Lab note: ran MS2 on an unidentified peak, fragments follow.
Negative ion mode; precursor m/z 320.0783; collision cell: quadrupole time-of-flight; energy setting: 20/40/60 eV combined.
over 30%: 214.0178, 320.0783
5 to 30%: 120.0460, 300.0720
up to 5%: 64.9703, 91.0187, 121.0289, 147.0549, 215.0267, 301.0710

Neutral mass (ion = [M-H]-): 320.0783 + 1.0073 = 321.0856 Da.
Formula: C13H17F2NO4S, +2.9 ppm, RDBE 5 (one of 63 candidates at 10 ppm).
With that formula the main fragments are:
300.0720 C13H15FNO4S-, loss of hydrogen fluoride (FH)
215.0267 C8H9NO4S-, loss of C5H7F2
214.0178 C8H8NO4S-, loss of C5H8F2
121.0289 C7H5O2-, loss of C6H11F2NO2S
120.0460 C7H6NO-, loss of C6H10F2O3S
91.0187 C6H3O-, loss of C7H13F2NO3S
64.9703 HO2S-, loss of C13H15F2NO2
Spectrum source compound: CC(CC(F)F)CS(=O)(=O)NCc1ccc2c(c1)OCO2, C13H17F2NO4S.
